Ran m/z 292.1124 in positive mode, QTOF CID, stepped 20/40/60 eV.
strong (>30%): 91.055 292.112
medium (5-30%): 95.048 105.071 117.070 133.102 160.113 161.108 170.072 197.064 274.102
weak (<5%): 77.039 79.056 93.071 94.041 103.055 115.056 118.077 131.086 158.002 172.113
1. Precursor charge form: [M+H]+
2. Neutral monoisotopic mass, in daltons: 291.1041
3. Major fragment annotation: 274.102 C14H16N3OS+, 197.064 C10H13O2S+, 133.102 C10H13+, 117.070 C9H9+, 105.071 C8H9+, 91.055 C7H7+, 79.056 C6H7+, 77.039 C6H5+
4. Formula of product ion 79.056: C6H7+
5. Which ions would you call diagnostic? 91.055 = benzyl/tropylium; 77.039 = phenyl
6. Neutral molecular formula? C14H17N3O2S
7. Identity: 4-(butan-2-yl)-N-(pyrazin-2-yl)benzene-1-sulfonamide
8. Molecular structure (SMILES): CCC(C)c1ccc(S(=O)(=O)Nc2cnccn2)cc1
